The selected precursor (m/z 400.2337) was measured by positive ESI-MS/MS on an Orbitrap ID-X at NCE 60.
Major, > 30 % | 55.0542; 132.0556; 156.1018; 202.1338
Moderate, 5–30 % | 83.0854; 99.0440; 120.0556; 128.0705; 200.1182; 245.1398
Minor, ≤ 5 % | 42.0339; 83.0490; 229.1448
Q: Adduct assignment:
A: [M+H]+
Q: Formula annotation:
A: C21H29N5O3
Q: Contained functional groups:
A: tertiary amine, aniline nitrogen, pyridine, piperidine
Q: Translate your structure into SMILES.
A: C1CCN(c2ccc(-c3noc(CN4CCC5(CC4)OCCO5)n3)cn2)CC1C
